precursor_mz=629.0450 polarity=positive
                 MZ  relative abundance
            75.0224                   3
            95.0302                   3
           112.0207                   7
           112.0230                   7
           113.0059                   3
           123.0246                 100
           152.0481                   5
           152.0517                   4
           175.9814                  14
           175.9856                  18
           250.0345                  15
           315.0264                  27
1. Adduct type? [2M+H]+
2. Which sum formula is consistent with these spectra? C12H11FN2O3S2
3. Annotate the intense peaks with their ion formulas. 123.0246 C7H4FO+
4. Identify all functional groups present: amide; sulfonamide; benzene ring; thiophene; aryl fluoride
5. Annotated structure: NS(=O)(=O)c1ccc(CNC(=O)c2ccc(F)cc2)s1
6. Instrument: Bruker timsTOF Pro 2
7. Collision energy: 20/40/60 eV combined
8. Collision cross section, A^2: 216.2
